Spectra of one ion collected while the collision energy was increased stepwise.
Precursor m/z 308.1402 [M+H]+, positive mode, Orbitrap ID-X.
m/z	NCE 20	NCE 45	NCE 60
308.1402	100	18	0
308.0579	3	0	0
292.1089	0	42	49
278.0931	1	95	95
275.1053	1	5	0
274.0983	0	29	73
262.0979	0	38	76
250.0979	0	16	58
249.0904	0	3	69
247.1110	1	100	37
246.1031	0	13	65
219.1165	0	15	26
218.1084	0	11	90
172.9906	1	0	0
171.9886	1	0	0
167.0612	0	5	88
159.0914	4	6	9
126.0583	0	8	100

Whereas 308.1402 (C15H19FN3O3+) is the most intense fragment under gentle conditions, 126.0583 (C6H7FN2+) prevails under harsh ones.
1. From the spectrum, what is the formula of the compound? C15H18FN3O3
2. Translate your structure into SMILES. CCc1ncnc(Nc2cc(OC)c(OC)c(OC)c2)c1F
3. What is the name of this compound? 6-Ethyl-5-fluoro-N-(3,4,5-trimethoxyphenyl)pyrimidin-4-amine
